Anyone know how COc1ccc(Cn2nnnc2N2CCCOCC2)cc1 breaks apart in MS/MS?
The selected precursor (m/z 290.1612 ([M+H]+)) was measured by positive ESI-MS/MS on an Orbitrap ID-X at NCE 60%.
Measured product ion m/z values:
77.0387:23 78.0465:58 91.0544:103 95.0493:96 106.0415:21 121.0651:999
